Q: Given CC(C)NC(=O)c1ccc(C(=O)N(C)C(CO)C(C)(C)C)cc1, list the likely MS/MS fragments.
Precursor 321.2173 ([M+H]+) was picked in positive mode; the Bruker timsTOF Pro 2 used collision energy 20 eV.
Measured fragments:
minor at m/z 83.0853 [C6H11+], 303.2071 [C18H27N2O2+].
intermediate at m/z 114.1279 [C7H16N+], 208.0972 [C11H14NO3+], 290.1758 [C17H24NO3+].
dominant at m/z 190.0866 [C11H12NO2+], 221.1291 [C12H17N2O2+], 321.2176 [C18H29N2O3+].
